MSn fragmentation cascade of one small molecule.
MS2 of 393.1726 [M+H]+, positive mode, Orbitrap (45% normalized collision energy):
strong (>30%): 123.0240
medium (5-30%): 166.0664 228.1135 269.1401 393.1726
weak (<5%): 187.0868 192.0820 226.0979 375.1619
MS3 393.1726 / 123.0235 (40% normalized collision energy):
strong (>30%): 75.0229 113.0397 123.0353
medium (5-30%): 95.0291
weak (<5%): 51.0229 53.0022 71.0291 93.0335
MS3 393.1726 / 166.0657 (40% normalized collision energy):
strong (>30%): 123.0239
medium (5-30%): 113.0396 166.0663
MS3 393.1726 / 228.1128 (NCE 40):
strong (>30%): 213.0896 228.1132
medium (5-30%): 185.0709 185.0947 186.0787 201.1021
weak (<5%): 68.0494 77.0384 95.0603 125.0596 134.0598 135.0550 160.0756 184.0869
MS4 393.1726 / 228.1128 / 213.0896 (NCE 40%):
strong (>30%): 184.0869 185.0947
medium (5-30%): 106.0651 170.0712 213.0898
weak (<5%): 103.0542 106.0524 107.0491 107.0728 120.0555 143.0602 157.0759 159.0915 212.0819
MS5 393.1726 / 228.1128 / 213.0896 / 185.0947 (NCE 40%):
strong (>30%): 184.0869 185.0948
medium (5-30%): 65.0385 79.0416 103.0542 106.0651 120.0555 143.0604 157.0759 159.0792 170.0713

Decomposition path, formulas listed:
C22H22FN4O2+, minus C15H18N4O gives C7H4FO+
C22H22FN4O2+, minus C13H13N3O gives C9H9FNO+
C22H22FN4O2+, minus C9H8FNO gives C13H14N3O+, minus CH3 gives C12H11N3O+, minus CO gives C11H11N3+
formula: C22H21FN4O2
smiles: COc1ccc(-c2ccc(N3CCN(C(=O)c4cccc(F)c4)CC3)nn2)cc1
